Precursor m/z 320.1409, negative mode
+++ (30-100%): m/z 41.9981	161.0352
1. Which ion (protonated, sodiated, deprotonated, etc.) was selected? [M-H]-
2. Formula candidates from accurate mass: C11H21ClFN7O (+0.5 ppm), C19H19N3O2 (+1.4 ppm), C13H25Cl2N5 (-1.6 ppm), C8H22ClF2N7O2 (-3.1 ppm), C9H20FN9OS (-4.3 ppm); 18 CHNOPSFCl formulas within 5 ppm
3. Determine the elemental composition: C19H19N3O2
4. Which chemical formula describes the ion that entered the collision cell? C19H18N3O2-
5. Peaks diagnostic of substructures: 41.9981 = cyanate
6. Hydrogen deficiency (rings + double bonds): 12
7. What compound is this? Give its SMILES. O=c1[nH]c2ccccc2c(=O)n1CCN1CCc2ccccc2C1
8. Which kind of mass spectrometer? Orbitrap ID-X
9. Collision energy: 60% (normalized)
